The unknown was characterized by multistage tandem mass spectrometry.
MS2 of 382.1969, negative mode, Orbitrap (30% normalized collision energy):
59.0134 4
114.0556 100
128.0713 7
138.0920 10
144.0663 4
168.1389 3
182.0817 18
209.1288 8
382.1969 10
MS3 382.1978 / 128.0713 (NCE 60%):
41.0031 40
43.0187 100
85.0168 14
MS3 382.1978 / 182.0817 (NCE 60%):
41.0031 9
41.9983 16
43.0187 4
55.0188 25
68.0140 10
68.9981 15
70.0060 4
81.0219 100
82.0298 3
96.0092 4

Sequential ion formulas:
C18H28N3O6-, minus C12H18N2O4 gives C6H10NO2-
C18H28N3O6-, minus C9H16N2O3 gives C9H12NO3-
1. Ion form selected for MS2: [M-H]-
2. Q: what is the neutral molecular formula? C18H29N3O6
3. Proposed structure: CCCNC(=O)C1OC1C(=O)NC(C(=O)N1CCCC1C(=O)O)C(C)CC
